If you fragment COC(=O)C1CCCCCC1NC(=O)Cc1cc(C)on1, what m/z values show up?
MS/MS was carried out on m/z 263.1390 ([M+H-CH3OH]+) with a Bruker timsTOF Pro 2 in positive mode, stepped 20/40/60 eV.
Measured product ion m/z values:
67.055;17
77.039;3
93.071;9
95.086;72
123.081;100
124.040;3
140.108;4
141.092;2
263.139;3
CCS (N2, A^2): 158.9
